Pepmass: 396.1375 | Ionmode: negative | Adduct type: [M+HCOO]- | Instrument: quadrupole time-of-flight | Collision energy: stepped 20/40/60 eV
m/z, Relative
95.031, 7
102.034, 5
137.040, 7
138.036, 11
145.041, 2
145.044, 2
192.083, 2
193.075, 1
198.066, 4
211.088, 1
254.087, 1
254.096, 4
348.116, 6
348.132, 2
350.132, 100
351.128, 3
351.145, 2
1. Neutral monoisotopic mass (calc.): 351.1383
2. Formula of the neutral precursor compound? C20H18FN3O2
3. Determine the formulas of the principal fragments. 350.132 C20H17FN3O2-; 198.066 C11H8N3O-; 138.036 C7H5FNO-; 102.034 C7H4N-; 95.031 C6H4F-
4. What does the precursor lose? CH2O2 (formic acid from the adduct) to 350.132
5. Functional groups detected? amide; nitrile; benzene ring; piperidine; aryl fluoride
6. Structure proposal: O=C(NC1CCN(C(=O)c2cccc(C#N)c2)CC1)c1ccc(F)cc1
